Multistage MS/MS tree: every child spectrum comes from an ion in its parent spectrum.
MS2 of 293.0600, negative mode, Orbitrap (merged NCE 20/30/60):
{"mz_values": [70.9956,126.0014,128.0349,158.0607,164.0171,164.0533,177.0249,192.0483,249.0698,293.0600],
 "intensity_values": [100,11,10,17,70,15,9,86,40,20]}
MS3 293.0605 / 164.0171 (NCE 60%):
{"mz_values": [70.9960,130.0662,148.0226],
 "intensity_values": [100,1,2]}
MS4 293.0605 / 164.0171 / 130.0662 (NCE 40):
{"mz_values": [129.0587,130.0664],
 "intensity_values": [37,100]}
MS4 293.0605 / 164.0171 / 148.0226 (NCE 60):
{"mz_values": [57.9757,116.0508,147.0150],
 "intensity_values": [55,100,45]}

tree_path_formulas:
C13H13N2O4S-, minus C5H7NO3 gives C8H6NOS-, minus O gives C8H6NS-
- Name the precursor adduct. [M-H]-
- Neutral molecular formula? C13H14N2O4S
- What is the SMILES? Cc1sc(-c2ccco2)nc1C(=O)N(C)C(C)C(=O)O
